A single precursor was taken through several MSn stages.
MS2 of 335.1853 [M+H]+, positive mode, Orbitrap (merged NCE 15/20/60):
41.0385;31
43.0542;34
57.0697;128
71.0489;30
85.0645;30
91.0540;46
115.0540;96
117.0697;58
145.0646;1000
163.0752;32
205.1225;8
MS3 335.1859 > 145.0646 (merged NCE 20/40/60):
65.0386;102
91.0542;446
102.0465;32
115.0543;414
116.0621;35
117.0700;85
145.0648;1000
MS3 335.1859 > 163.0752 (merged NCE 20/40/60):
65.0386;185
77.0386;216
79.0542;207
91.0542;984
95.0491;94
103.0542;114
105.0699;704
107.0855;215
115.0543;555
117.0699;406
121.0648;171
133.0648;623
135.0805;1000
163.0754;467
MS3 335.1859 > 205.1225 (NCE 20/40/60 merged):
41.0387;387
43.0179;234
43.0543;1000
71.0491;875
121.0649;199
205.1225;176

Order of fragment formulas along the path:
C19H27O5+ -(C9H18O4)-> C10H9O+
C19H27O5+ -(C9H16O3)-> C10H11O2+
C19H27O5+ -(C6H10O3)-> C13H17O2+
1. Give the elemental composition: C19H26O5
2. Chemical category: Benzenoids > Phenol esters
3. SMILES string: CCC(C)C(=O)Oc1cc(C)ccc1C1(COC(=O)C(C)C)CO1
